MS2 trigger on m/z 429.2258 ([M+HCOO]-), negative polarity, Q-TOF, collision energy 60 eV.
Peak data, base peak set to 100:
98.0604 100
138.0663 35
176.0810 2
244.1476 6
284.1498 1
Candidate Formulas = C12H30ClFN10O (-0.2 ppm), C20H28N6O2 (+0.6 ppm), C14H30F2N6O4 (-5.4 ppm), C15H34ClFN6S (+9.8 ppm), C25H28N4 (-9.9 ppm); 53 CHNOPSFCl formulas within 10 ppm
Formula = C20H28N6O2
Fragments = 244.1476 C14H18N3O-, 138.0663 C6H8N3O-, 98.0604 C5H8NO-
Smiles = c1ncn(C)c1C1CN(C(=O)c2cn(C)nc2C)CC1CNC(=O)C1(C)CC1
